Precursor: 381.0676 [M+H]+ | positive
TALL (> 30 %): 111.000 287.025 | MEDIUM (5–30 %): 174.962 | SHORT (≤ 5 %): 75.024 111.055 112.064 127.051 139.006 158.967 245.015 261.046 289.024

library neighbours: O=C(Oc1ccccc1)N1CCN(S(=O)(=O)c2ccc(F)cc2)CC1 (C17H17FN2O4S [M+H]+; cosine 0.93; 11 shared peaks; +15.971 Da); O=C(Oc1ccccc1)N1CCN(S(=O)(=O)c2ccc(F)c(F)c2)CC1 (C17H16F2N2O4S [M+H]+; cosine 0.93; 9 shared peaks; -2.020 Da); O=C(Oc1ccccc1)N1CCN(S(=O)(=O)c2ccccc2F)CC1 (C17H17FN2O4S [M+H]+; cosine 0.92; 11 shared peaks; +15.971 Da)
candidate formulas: C14H20O8S2 (+1.0 ppm), C17H17ClN2O4S (+1.5 ppm), C11H21FO9S2 (-2.0 ppm), C11H18ClN6O3PS (+4.2 ppm), C11H15F2N6O3PS (-7.6 ppm); 192 CHNOPSFCl formulas within 10 ppm
formula: C17H17ClN2O4S
smiles: O=C(Oc1ccccc1)N1CCN(S(=O)(=O)c2cccc(Cl)c2)CC1
instrument: Bruker timsTOF Pro 2
collision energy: 20/40/60 eV combined
ccs: 187.1
